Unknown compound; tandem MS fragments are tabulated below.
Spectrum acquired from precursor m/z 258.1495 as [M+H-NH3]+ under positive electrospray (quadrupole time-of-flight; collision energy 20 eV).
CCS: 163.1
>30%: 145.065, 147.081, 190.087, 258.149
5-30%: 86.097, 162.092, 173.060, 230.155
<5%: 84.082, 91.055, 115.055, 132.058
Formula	C16H22N2O2
Groups	amide, methoxy, primary amine, benzene ring
Smiles	COc1cccc2c1CCC2(N)C(=O)NC1CCCC1
Name	1-amino-N-cyclopentyl-4-methoxy-2,3-dihydro-1H-indene-1-carboxamide
